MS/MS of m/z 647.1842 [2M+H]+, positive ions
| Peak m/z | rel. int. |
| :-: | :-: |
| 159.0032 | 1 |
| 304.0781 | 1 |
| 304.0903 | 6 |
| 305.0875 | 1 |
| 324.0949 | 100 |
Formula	C15H12F3N3O2
Fragments	324.0949 C15H13F3N3O2+
Groups	amide, benzene ring, aryl fluoride
Smiles	Cn1nc2c(cc1=O)CN(C(=O)c1c(F)ccc(F)c1F)CC2
Instrument	Bruker timsTOF Pro 2
Collision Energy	stepped 20/40/60 eV
Ccs	243.7
